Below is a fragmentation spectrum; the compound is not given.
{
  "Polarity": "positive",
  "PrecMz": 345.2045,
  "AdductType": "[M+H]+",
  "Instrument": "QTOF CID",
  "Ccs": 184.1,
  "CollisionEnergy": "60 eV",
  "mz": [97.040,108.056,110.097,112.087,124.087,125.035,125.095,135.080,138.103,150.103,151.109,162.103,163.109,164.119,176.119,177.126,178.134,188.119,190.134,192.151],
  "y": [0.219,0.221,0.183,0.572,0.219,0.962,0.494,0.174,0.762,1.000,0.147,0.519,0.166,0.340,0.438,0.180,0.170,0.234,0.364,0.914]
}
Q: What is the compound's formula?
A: C17H24N6O2
Q: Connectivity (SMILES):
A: CC(C)c1n[nH]c(C2CN(C(=O)c3c[nH]c(=O)n3C)CC2C2CC2)n1
